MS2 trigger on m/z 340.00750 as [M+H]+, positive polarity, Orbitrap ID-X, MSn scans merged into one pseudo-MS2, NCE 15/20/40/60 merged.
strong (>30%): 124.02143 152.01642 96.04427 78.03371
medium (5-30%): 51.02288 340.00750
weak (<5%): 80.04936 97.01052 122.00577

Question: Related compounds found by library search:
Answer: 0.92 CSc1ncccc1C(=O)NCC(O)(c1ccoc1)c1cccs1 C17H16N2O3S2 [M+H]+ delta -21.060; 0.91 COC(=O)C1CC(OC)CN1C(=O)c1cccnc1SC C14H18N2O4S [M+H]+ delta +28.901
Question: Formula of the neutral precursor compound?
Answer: C14H11Cl2N3OS
Question: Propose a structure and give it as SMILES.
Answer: Clc1ccc(C=NNC(=O)CSc2ccccn2)cc1Cl
